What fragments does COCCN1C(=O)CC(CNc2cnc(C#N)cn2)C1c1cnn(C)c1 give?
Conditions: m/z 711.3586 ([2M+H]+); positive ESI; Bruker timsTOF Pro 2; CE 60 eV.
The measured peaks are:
'142.0874','100' [C7H12NO2+] '154.0877','55' [C8H12NO2+] '161.0716','9' [C9H9N2O+] '192.1148','16' [C10H14N3O+] '204.1139','89' [C11H14N3O+] '224.1398','25' [C11H18N3O2+] '236.1411','13' [C12H18N3O2+]
Ion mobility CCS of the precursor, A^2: 260.3
